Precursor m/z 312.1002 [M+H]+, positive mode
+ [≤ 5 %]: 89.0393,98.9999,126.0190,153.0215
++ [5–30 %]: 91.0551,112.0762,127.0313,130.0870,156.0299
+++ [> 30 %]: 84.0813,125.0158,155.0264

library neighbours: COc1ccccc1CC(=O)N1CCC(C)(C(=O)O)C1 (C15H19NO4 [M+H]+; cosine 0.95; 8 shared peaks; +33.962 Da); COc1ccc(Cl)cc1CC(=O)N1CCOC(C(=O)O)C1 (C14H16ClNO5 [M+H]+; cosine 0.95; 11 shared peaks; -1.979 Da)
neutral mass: 311.0924
formula: C15H18ClNO4
fragments: 155.0264 C8H8ClO+, 130.0870 C6H12NO2+, 125.0158 C7H6Cl+, 112.0762 C6H10NO+, 84.0813 C5H10N+
diagnostic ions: 125.0158 = chlorobenzyl; 91.0551 = benzyl/tropylium
name: 1-[2-(5-chloro-2-methoxyphenyl)acetyl]-3-methylpyrrolidine-3-carboxylic acid
smiles: COc1ccc(Cl)cc1CC(=O)N1CCC(C)(C(=O)O)C1
instrument: Bruker timsTOF Pro 2
collision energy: 40 eV
ccs: 168.8
